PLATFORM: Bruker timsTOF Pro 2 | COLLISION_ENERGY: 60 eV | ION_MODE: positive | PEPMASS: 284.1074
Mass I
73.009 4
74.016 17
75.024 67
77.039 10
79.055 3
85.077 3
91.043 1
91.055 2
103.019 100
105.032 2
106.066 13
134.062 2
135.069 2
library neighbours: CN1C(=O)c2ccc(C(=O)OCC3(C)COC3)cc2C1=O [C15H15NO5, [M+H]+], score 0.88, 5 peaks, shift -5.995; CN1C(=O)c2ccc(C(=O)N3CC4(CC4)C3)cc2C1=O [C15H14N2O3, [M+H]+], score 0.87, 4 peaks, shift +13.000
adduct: [M+H]+
neutral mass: 283.0991
candidate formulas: C9H18FN3O4S (-0.3 ppm), C12H14F5NO (+2.0 ppm), C12H17N3O3S (+3.7 ppm), C12H17F4NS (-5.9 ppm), C9H21N3O3S2 (-8.2 ppm); 31 CHNOPSFCl formulas within 10 ppm
formula: C12H17N3O3S
smiles: CNC(=O)c1ccc(S(=O)(=O)N2CCC(N)C2)cc1
